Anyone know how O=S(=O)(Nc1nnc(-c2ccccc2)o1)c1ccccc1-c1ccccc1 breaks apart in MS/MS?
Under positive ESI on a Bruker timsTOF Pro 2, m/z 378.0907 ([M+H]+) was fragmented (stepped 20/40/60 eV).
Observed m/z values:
Big peaks (>30%): 378.0911 [C20H16N3O3S+] 217.0325 [C12H9O2S+] 162.0670 [C8H8N3O+] 153.0705 [C12H9+] 152.0629 [C12H8+] | Mid-size peaks (5-30%): 200.0299 168.0578 119.0608 [C7H7N2+]
CCS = 180.5
